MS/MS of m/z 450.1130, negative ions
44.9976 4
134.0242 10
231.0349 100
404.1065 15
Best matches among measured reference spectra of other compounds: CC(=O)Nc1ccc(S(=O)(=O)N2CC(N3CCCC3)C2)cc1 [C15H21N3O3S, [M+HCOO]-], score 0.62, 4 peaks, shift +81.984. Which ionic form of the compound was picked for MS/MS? [M+HCOO]-. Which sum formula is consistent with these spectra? C22H19N3O3S. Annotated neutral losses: CH2O2 (formic acid from the adduct) to 404.1065. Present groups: amide, benzene ring, thiophene. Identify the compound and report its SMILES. Cc1ccccc1-c1nnc(COc2ccc(NC(=O)Cc3cccs3)cc2)o1. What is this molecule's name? N-(4-{[5-(2-METHYLPHENYL)-1,3,4-OXADIAZOL-2-YL]METHOXY}PHENYL)-2-(THIOPHEN-2-YL)ACETAMIDE. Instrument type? Orbitrap ID-X. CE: 20% (normalized).
